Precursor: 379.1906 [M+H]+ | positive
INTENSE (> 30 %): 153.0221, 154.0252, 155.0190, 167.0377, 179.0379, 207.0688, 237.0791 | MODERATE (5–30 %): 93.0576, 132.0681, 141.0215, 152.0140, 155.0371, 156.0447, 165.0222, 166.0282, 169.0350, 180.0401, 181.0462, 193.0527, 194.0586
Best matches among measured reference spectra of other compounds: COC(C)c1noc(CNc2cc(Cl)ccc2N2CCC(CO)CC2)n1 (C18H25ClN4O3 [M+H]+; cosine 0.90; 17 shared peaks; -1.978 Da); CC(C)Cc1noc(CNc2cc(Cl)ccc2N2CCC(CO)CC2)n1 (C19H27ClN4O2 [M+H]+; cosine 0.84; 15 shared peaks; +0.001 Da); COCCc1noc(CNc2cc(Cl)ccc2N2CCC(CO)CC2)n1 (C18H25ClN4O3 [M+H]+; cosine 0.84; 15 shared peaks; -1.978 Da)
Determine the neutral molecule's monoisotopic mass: 378.1823
Which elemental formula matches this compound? C19H27ClN4O2
Exercise: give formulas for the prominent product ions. 237.0791 C12H14ClN2O+, 207.0688 C11H12ClN2+, 179.0379 C9H8ClN2+, 167.0377 C8H8ClN2+, 153.0221 C7H6ClN2+
Any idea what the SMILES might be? c1cc(N2CCC(CO)CC2)c(NCc2noc(C(C)(C)C)n2)cc1Cl
MS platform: Bruker timsTOF Pro 2
Which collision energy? 60 eV
Collision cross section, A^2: 193.5
